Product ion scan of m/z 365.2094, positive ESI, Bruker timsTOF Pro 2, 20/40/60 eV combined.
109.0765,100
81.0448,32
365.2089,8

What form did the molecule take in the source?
[M+H]+
Molecule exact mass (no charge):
364.2012
Formulas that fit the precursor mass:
C17H33FN2OS2 (+0.8 ppm), C20H24N6O (+2.6 ppm), C18H34FO2PS (+5.5 ppm); 42 CHNOPSFCl formulas within 10 ppm
What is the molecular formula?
C20H24N6O
Putative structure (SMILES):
n1cccc(-c2noc(C34CCCC3CN(Cc3cnn(CC)c3)C4)n2)c1
